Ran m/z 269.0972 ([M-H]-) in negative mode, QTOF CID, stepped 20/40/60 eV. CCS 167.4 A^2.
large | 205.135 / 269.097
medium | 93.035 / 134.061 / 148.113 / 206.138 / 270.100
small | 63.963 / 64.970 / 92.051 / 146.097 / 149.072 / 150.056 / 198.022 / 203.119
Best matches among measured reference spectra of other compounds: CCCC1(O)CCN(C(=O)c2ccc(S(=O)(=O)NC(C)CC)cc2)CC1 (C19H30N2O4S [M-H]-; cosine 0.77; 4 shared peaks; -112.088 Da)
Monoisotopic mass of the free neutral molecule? 270.1038
Candidate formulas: C20H14O (0.0 ppm), C12H18N2O3S (+2.5 ppm), C9H17ClF2N4O (-5.3 ppm), C7H19ClN6OS (+5.6 ppm), C11H21Cl2FN2 (-7.8 ppm); 27 CHNOPSFCl formulas within 10 ppm
Which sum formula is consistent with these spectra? C12H18N2O3S
Which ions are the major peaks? 134.061 C8H8NO-; 92.051 C6H6N-; 64.970 HO2S-
Degrees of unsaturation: 5
Functional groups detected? amide, sulfonamide, benzene ring
Suggested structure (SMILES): CNC(=O)c1ccc(S(=O)(=O)NCC(C)C)cc1
